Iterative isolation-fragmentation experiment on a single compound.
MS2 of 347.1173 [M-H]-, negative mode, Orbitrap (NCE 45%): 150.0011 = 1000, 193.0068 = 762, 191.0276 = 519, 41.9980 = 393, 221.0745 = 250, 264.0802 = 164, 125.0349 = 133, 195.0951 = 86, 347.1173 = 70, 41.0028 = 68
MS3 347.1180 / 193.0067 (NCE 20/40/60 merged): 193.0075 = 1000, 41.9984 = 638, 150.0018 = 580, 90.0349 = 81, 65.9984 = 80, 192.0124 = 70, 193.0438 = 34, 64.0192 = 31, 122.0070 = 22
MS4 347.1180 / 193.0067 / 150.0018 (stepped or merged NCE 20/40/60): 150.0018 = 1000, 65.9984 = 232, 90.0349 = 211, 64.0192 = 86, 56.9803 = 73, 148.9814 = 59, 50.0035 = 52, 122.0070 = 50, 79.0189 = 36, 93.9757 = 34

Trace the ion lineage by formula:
C16H19N4O3S-, minus C8H14N2O gives C8H5N2O2S-, minus CHNO gives C7H4NOS-
Question: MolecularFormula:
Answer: C16H20N4O3S
Question: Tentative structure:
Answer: Cc1cc(C(=O)Nc2sc3c(c2C(N)=O)CCN(C(C)C)C3)no1
